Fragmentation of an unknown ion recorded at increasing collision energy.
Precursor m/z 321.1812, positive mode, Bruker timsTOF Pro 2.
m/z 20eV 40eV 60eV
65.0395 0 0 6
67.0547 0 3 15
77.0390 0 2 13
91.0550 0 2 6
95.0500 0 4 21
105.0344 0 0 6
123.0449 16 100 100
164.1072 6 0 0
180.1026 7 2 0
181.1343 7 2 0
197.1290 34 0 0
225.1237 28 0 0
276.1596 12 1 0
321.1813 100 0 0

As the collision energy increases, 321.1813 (C17H25N2O4+) gives way to 123.0449 (C7H7O2+) as the dominant ion.
Question: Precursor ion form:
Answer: [M+H]+
Question: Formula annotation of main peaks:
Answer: 276.1596 C16H22NO3+, 225.1237 C11H17N2O3+, 197.1290 C10H17N2O2+, 123.0449 C7H7O2+, 95.0500 C6H7O+, 77.0390 C6H5+, 67.0547 C5H7+
Question: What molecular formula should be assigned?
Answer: C17H24N2O4
Question: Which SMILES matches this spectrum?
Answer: CCc1ccoc1C(=O)N1CCC(C2CCC(C(N)=O)O2)CC1
